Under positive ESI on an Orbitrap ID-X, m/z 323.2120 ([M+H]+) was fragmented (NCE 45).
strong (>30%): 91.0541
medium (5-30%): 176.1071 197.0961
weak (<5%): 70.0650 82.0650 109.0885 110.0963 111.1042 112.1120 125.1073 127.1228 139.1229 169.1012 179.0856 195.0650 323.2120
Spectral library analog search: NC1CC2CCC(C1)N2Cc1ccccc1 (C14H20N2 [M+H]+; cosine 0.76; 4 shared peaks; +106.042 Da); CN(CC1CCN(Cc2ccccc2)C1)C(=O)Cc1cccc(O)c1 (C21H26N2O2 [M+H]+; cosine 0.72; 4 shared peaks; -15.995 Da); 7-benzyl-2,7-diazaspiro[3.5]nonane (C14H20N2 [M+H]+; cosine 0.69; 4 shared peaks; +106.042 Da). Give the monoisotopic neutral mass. 322.2045. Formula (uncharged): C21H26N2O. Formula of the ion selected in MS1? C21H27N2O+. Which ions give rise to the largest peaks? 197.0961 C14H13O+; 179.0856 C14H11+; 169.1012 C13H13+; 91.0541 C7H7+. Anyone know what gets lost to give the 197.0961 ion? C7H14N2. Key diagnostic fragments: 91.0541 = benzyl/tropylium. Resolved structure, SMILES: c1ccc(COc2ccccc2CNC2CN3CCC2CC3)cc1.
